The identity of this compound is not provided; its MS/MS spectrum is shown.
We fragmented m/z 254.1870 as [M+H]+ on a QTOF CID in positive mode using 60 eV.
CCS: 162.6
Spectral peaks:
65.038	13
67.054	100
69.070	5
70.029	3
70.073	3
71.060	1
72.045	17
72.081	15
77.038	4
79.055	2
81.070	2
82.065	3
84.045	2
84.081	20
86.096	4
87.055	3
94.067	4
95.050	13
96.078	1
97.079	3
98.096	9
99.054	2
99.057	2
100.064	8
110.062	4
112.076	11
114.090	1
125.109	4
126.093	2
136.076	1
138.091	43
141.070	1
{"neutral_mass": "253.1790", "precursor_ion": "C13H24N3O2+", "fragments": "138.091 C8H12NO+, 112.076 C6H10NO+, 95.050 C6H7O+, 84.081 C5H10N+, 72.081 C4H10N+, 72.045 C3H6NO+, 67.054 C5H7+, 65.038 C5H5+", "formula": "C13H23N3O2", "rdbe": "4", "smiles": "C1(N)CCC(C(=O)N2CCNC(=O)C2C(C)C)C1"}
